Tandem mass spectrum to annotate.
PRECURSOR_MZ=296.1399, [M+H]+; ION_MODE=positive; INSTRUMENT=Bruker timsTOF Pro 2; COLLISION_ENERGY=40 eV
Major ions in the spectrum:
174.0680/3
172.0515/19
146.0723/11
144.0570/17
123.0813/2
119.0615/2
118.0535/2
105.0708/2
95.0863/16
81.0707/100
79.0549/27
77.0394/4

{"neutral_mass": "295.1321", "precursor_ion": "C17H18N3O2+", "fragments": "172.0515 C9H6N3O+; 81.0707 C6H9+; 79.0549 C6H7+", "diagnostic_ions": "77.0394 = phenyl", "formula": "C17H17N3O2", "rdbe": "11", "groups": "amide; lactam; nitrile; benzene ring", "smiles": "N#Cc1ccc2c(c1)N(C(=O)CC1CCC3CC13)CC(=O)N2", "name": "4-(2-{bicyclo[3.1.0]hexan-2-yl}acetyl)-2-oxo-1,2,3,4-tetrahydroquinoxaline-6-carbonitrile"}
